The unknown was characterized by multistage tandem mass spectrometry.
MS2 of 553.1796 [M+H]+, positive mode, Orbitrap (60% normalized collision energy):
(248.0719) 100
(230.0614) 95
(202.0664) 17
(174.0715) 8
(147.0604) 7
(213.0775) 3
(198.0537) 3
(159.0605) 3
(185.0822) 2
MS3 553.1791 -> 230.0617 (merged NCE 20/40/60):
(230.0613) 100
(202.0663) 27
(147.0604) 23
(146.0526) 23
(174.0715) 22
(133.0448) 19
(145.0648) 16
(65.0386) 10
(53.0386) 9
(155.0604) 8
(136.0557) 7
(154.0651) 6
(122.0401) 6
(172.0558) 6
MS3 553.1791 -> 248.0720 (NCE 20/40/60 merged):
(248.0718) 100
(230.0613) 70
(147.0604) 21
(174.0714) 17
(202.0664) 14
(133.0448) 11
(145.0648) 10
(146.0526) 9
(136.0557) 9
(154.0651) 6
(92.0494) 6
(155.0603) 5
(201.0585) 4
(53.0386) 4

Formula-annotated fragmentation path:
C30H23F2N6O3+ -(C17H14FN5O)-> C13H9FNO2+
FORMULA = C30H22F2N6O3
SMILES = Cc1ccc(C(=O)Nc2ccc(Oc3cc4cnn(C)c4cc3-c3cn[nH]c3)c(F)c2)c(=O)n1-c1ccc(F)cc1
NAME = Merestinib
